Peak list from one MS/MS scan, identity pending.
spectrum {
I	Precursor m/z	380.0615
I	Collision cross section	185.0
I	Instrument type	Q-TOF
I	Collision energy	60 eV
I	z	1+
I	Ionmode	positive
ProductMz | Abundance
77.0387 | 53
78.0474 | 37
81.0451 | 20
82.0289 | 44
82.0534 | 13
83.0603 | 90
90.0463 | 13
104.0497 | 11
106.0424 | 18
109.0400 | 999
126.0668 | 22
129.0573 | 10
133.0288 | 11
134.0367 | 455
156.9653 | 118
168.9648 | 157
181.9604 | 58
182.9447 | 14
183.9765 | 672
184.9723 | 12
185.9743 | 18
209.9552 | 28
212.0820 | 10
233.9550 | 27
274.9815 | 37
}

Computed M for [M+H]+: 380.0615 - 1.0073 = 379.0542
Elemental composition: C16H18BrN3O3, +2.8 ppm, RDBE 9.
MS2 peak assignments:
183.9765 C7H7BrN+, loss of C9H12N2O3
181.9604 C7H5BrN+, loss of C9H14N2O3
168.9648 C7H6Br+, loss of C9H13N3O3
156.9653 C6H6Br+, loss of C10H13N3O3
134.0367 C6H4N3O+, loss of C10H15BrO2
109.0400 C5H5N2O+, loss of C11H14BrNO2
83.0603 C4H7N2+, loss of C12H12BrNO3
78.0474 C6H6+, loss of C10H13BrN3O3
77.0387 C6H5+, loss of C10H14BrN3O3; phenyl
The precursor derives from 2-(2-bromophenyl)-2-{[5-methyl-1-(propan-2-yl)-1H-pyrazol-4-yl]formamido}acetic acid (C16H18BrN3O3), SMILES c1(C(NC(=O)c2cnn(C(C)C)c2C)C(=O)O)ccccc1Br.
